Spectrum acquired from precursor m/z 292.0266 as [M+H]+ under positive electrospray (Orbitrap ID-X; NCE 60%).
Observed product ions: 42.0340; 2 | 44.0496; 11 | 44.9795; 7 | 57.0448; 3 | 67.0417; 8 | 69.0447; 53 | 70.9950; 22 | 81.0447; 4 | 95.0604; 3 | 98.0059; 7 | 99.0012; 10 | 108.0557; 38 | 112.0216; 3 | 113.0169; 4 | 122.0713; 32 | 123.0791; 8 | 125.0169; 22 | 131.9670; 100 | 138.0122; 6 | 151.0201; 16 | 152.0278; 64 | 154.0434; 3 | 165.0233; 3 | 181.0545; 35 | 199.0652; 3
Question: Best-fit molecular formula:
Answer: C8H10ClN5O3S
Question: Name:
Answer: Thiamethoxam
Question: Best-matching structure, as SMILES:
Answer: CN1COCN(Cc2cnc(Cl)s2)C1=N[N+](=O)[O-]
